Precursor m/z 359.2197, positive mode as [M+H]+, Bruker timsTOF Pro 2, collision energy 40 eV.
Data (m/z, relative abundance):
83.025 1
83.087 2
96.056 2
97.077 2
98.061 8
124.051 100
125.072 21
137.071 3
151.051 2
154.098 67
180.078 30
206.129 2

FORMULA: C18H26N6O2
SMILES: Cc1noc(C2CCN(C(=O)Nc3nn(C4CCCCC4)cc3C)C2)n1
